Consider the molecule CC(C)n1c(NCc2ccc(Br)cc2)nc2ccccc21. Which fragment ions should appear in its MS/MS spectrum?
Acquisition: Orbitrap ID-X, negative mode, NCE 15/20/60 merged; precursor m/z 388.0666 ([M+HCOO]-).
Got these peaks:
44.9978 21
78.9183 8
131.0484 81
144.0562 3
300.0144 24
342.0612 100
